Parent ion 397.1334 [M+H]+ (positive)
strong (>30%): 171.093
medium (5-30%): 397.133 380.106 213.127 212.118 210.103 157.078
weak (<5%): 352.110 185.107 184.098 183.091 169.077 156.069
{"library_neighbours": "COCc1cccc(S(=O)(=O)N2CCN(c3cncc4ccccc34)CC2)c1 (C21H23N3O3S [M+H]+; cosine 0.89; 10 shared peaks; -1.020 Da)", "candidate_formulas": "C20H20N4O3S (+1.3 ppm), C9H23ClF2N8O3S (-2.3 ppm), C24H22ClFO2 (-7.9 ppm); 167 CHNOPSFCl formulas within 10 ppm", "formula": "C20H20N4O3S", "fragments": "380.106 C20H18N3O3S+; 212.118 C13H14N3+; 210.103 C13H12N3+; 171.093 C11H11N2+", "neutral_losses": "H3N (ammonia) to 380.106", "groups": "amide; sulfonamide; benzene ring; pyridine; piperazine", "smiles": "NC(=O)c1cccc(S(=O)(=O)N2CCN(c3cncc4ccccc34)CC2)c1", "name": "3-{[4-(isoquinolin-4-yl)piperazin-1-yl]sulfonyl}benzamide", "instrument": "Bruker timsTOF Pro 2", "collision_energy": "40 eV", "ccs": "184.9"}
